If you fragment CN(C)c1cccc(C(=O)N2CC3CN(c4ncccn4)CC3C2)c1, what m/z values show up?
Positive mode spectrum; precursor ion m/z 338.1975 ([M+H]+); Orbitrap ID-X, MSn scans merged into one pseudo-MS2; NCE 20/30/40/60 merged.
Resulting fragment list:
|m/z|INTENSITY|
|---|---|
|42.0338|7|
|65.0385|2|
|77.0385|5|
|78.0463|4|
|79.0540|7|
|91.0541|5|
|93.0696|2|
|95.0490|11|
|104.0494|8|
|105.0446|3|
|105.0571|8|
|120.0804|49|
|138.0909|13|
|148.0751|100|
|338.1973|52|
